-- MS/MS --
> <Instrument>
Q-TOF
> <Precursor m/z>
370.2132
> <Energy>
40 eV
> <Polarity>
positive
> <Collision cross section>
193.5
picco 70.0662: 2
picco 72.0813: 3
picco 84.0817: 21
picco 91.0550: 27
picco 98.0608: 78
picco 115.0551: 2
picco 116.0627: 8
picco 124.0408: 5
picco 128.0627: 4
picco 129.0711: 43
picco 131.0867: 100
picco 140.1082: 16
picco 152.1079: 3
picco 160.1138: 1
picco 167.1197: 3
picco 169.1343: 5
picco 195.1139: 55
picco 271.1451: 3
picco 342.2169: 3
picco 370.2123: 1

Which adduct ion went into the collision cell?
[M+H]+
Which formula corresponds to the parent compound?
C21H27N3O3
Functional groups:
amide; benzene ring; pyrrolidine
Candidate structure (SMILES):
O=C(C(=O)N1CCC(C(=O)N2CCCC2)C1)N1CC(Cc2ccccc2)C1
